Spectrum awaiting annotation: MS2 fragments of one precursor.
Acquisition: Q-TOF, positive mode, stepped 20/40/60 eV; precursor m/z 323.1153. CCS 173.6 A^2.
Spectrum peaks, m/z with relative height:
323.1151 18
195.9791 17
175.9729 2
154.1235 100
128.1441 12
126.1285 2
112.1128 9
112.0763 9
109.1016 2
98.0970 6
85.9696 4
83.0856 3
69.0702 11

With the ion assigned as [M+H]+, the free molecule has mass 323.1153 - 1.0073 = 322.1080.
formula_candidates=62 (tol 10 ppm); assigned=C12H17F3N4OS; error=+1.6 ppm; rdbe=5
Product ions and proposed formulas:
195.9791 C4HF3N3OS+, loss of C8H17N
154.1235 C9H16NO+, loss of C3H2F3N3S
128.1441 C8H18N+, loss of C4F3N3OS
112.1128 C7H14N+, loss of C5H4F3N3OS
69.0702 C5H9+, loss of C7H9F3N4OS
Record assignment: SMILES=FC(F)(F)c1nnc(NC(=O)N2CCC(C(C)C)CC2)s1; formula=C12H17F3N4OS
